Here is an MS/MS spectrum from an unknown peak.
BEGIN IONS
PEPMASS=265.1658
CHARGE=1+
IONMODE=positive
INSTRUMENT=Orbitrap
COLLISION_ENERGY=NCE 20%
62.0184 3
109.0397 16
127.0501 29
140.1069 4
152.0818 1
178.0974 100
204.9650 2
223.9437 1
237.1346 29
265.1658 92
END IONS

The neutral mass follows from [M+H]+ as 265.1658 - 1.0073 = 264.1585 Da.
Entry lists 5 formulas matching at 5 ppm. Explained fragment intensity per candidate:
C13H20N4O2 -0.4 ppm, 97%
C13H28OS2 +1.4 ppm, 17%
C8H21ClN8 +2.9 ppm, 79%
C12H24O6 +4.7 ppm, 0%
C10H21FN4O3 -4.7 ppm, 2%
Unlike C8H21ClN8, C13H20N4O2 can explain m/z 140.1069, namely as C8H14NO+.
C13H20N4O2 explains the most fragment signal, so it is taken as the formula (-0.4 ppm, 6 rings plus double bonds).
Formulas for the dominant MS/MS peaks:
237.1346 C11H17N4O2+, loss of ethylene (C2H4)
178.0974 C9H12N3O+, loss of morpholine (C4H9NO)
140.1069 C8H14NO+, loss of C5H7N3O
109.0397 C5H5N2O+, loss of C8H16N2O
Each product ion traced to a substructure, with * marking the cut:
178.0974 *C1CCN(C(=O)c2ccn(C)n2)C1
140.1069 *CCC(C*)N1CCOCC1
109.0397 *C(=O)c1ccn(C)n1
We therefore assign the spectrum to Cn1ccc(C(=O)N2CCC(N3CCOCC3)C2)n1, a compound of formula C13H20N4O2.
